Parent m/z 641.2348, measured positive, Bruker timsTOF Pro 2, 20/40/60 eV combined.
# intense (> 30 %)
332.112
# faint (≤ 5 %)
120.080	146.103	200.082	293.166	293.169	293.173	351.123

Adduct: [2M+Na]+
Formula: C16H15N5O2
Smiles: CCc1c(C(=O)Nc2cccnc2O)cnn1-c1ccccn1
Name: 5-ethyl-N-(2-hydroxypyridin-3-yl)-1-(pyridin-2-yl)-1H-pyrazole-4-carboxamide
